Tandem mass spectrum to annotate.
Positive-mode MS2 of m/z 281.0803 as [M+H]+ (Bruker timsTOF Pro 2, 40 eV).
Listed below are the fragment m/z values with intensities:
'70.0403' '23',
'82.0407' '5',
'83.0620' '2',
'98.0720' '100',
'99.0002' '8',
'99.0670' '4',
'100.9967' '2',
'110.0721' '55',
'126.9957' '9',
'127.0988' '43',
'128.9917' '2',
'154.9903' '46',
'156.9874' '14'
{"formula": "C12H13ClN4O2", "smiles": "O=C(NCc1nncn1CC)c1cc(Cl)ccc1O"}
